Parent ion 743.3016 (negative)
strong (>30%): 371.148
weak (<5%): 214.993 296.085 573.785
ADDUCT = [2M-H]-
FORMULA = C17H20N6O4
PRECURSOR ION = C34H39N12O8-
RDBE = 11
INSTRUMENT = Bruker timsTOF Pro 2
COLLISION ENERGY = 40 eV
